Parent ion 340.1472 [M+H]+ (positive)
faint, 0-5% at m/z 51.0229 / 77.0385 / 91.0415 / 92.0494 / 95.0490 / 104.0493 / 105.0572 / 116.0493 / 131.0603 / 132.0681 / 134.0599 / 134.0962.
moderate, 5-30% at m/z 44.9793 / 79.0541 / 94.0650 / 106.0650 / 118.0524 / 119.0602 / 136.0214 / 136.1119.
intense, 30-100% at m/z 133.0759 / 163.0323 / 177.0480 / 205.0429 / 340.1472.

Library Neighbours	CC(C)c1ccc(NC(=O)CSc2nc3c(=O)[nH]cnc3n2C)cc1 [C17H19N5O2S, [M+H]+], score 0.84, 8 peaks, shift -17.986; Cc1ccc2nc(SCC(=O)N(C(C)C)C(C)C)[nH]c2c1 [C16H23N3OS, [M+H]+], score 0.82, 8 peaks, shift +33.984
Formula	C19H21N3OS
Smiles	c1cc(C)c2nc(SCC(=O)N(c3ccccc3)C(C)C)[nH]c2c1
Instrument	Orbitrap ID-X, MSn scans merged into one pseudo-MS2
Collision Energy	NCE 20/30/40/60 merged
